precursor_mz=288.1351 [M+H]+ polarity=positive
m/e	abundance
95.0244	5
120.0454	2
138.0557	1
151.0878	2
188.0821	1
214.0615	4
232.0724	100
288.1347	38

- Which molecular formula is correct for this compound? C15H17N3O3
- Formula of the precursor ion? C15H18N3O3+
- Fragment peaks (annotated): 232.0724 C11H10N3O3+, 214.0615 C11H8N3O2+, 95.0244 C4H3N2O+
- What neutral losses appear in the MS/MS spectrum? C4H8 (butene) to 232.0724
- Assigned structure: CC(C)(C)n1cc(C(=O)Nc2ccc(C(=O)O)cc2)cn1
- Instrument: Bruker timsTOF Pro 2
- Collision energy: 20 eV
- CCS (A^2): 175.8
